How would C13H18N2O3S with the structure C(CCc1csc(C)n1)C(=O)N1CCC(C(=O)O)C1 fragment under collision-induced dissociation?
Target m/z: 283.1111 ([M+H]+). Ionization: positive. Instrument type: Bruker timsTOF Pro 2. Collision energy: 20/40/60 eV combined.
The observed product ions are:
70.9956 : 27 / 98.0608 : 27 / 99.0269 : 43 / 112.0223 : 217 / 116.0713 : 37
140.0540 : 699 / 168.0488 : 999 / 283.1118 : 466
